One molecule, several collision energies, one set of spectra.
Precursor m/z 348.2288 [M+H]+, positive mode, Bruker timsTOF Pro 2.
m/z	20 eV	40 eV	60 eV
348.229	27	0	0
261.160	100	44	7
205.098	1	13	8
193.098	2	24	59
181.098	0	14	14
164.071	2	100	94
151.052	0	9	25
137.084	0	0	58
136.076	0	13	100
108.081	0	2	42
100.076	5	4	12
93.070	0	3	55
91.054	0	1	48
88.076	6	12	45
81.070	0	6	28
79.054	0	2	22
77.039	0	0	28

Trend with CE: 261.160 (C15H21N2O2+) dominant early, 136.076 (C8H10NO+) dominant late.
Elemental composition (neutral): C19H29N3O3. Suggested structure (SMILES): C1CN(C2(C)CCN(C(=O)c3cc(O)nc(C(C)C)c3)CC2)CCO1.
